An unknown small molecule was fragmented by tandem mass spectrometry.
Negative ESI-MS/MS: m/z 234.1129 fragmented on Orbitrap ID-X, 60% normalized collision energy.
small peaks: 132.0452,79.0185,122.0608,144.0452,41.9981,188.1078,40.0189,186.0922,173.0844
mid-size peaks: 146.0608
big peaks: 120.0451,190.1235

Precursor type [M-H]-; M(neutral) = 234.1129 + 1.0073 = 235.1202 Da.
5 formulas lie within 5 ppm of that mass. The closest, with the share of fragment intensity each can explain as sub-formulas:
C8H18ClN5O +0.8 ppm, 4%
C7H18N5O2P +1.6 ppm, 24%
C11H19F2NS -1.9 ppm, 1%
C13H17NO3 -2.8 ppm, 100%
C6H14FN7O2 +3.7 ppm, 80%
Alternative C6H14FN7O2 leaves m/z 190.1235 unexplained; C13H17NO3 annotates it as C12H16NO-.
Preferred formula C13H17NO3 -- -2.8 ppm, RDBE 6, strongest fragment support.
Here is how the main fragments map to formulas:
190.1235 C12H16NO-, loss of carbon dioxide (CO2)
188.1078 C12H14NO-, loss of formic acid (or H2O + CO) (CH2O2)
146.0608 C9H8NO-, loss of C4H8O2
144.0452 C9H6NO-, loss of C4H10O2
132.0452 C8H6NO-, loss of C5H10O2
122.0608 C7H8NO-, loss of C6H8O2
120.0451 C7H6NO-, loss of C6H10O2
41.9981 CNO-, loss of C12H16O2; cyanate
Substructure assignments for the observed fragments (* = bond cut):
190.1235 *c1cc2c([nH]c1=O)CCC(C(C)C)C2
188.1078 *c1cc2c([nH]c1=O)CCC(C(C)C)C2
146.0608 *c1cc2c([nH]c1=O)CCC(*)C2
144.0452 *c1cc2c([nH]c1=O)CCC(*)C2
The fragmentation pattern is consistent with CC(C)C1CCc2[nH]c(=O)c(C(=O)O)cc2C1, formula C13H17NO3.
